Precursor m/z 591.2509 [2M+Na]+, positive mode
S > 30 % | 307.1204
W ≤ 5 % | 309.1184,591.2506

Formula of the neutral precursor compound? C12H20N4O2S. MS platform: Bruker timsTOF Pro 2. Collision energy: 20/40/60 eV combined. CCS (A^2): 247.4.
